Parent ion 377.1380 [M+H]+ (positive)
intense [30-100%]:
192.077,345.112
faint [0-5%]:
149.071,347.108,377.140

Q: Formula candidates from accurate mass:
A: C11H20F4N6O2S (+0.7 ppm), C18H21ClN4O3 (+1.3 ppm), C16H17FN6O4 (+3.2 ppm), C24H24S2 (-3.2 ppm), C13H29O8PS (-3.6 ppm); 127 CHNOPSFCl formulas within 10 ppm
Q: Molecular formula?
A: C18H21ClN4O3
Q: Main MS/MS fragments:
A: 345.112 C17H18ClN4O2+; 192.077 C9H10N3O2+
Q: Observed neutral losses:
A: CH4O (methanol) to 345.112
Q: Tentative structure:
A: COC(CNC(=O)N1CCc2c(ncn(C)c2=O)C1)c1ccc(Cl)cc1
Q: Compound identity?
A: N-[2-(4-chlorophenyl)-2-methoxyethyl]-3-methyl-4-oxo-3H,4H,5H,6H,7H,8H-pyrido[3,4-d]pyrimidine-7-carboxamide
Q: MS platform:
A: Bruker timsTOF Pro 2
Q: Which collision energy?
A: 20 eV
Q: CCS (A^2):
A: 190.7
